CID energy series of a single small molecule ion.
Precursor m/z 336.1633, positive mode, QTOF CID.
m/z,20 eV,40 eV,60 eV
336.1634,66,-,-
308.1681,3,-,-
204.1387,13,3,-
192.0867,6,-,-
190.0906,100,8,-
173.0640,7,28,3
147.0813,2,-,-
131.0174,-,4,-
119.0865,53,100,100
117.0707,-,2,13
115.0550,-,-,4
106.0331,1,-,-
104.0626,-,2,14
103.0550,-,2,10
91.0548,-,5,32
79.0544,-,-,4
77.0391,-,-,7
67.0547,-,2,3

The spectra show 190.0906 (C8H16NO2S+) as the strongest signal at low energy, with 119.0865 (C9H11+) taking its place at high energy.
Question: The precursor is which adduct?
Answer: [M+H]+
Question: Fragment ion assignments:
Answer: 204.1387 C13H18NO+, 190.0906 C8H16NO2S+, 173.0640 C8H13O2S+, 119.0865 C9H11+, 117.0707 C9H9+, 104.0626 C8H8+, 103.0550 C8H7+, 91.0548 C7H7+
Question: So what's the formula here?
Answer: C18H25NO3S
Question: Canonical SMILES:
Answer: CCc1cccc(CC(=O)N2CCCS(=O)(=O)CC2C2CC2)c1
